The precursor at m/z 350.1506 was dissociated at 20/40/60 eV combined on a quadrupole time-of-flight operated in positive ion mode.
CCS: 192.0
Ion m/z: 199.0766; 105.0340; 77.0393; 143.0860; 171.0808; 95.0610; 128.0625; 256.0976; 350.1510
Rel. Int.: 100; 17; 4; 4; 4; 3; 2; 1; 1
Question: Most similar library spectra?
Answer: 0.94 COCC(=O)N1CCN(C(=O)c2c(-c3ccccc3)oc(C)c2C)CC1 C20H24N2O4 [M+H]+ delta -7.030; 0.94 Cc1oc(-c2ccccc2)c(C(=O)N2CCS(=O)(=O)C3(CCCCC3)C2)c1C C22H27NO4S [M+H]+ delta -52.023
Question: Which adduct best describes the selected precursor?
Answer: [M+H]+
Question: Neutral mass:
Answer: 349.1426
Question: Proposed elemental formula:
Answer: C20H19N3O3
Question: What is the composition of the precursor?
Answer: C20H20N3O3+
Question: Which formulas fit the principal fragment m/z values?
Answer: 199.0766 C13H11O2+, 171.0808 C12H11O+, 143.0860 C11H11+, 105.0340 C7H5O+, 77.0393 C6H5+
Question: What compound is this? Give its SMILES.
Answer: Cc1oc(-c2ccccc2)c(C(=O)NCC(=O)Nc2cccnc2)c1C
